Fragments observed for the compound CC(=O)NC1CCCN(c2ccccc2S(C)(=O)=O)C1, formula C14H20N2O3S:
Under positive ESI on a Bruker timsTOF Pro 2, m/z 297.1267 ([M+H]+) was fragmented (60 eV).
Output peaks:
67.0541 ... 5 "C5H7+"
77.0387 ... 9 "C6H5+"
82.0650 ... 9 "C5H8N+"
84.0809 ... 100 "C5H10N+"
92.0500 ... 7 "C6H6N+"
93.0580 ... 11 "C6H7N+"
104.0497 ... 19 "C7H6N+"
117.0581 ... 8 "C8H7N+"
118.0651 ... 8 "C8H8N+"
126.0918 ... 10 "C7H12NO+"
130.0656 ... 69 "C9H8N+"
132.0800 ... 5 "C9H10N+"
143.0733 ... 5 "C10H9N+"
144.0805 ... 8 "C10H10N+"
158.0971 ... 17 "C11H12N+"
184.0430 ... 4 "C8H10NO2S+"
Collision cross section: 161.2
